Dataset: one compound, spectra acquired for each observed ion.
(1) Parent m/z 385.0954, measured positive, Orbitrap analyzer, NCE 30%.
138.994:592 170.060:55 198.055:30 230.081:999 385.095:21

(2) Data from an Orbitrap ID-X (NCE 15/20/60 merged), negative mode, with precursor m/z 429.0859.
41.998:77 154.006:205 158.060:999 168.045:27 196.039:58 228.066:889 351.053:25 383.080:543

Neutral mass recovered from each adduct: 384.0881 from 385.0954 as [M+H]+; 384.0877 from 429.0859 as [M+HCOO]-.
{"formula": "C20H17ClN2O4", "fragments": "from the [M+HCOO]- precursor, 383.080 C20H16ClN2O4-, 228.066 C13H10NO3-, 196.039 C12H6NO2-, 41.998 CNO-", "smiles": "COC(=O)C(Cc1cc(=O)[nH]c2ccccc12)NC(=O)c1ccc(Cl)cc1", "name": "Rebamipide methyl ester"}
